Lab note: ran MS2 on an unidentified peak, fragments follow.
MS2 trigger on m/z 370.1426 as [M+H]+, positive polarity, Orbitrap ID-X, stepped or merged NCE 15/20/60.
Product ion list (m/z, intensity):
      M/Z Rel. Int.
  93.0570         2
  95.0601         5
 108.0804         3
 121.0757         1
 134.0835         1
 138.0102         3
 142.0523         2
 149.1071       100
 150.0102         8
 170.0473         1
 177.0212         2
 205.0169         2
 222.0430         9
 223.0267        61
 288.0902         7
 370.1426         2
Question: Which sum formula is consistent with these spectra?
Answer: C19H20ClN5O
Question: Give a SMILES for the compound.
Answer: Cn1cc(C2CCCCN2C(=O)c2cn(-c3cccc(Cl)c3)cn2)cn1
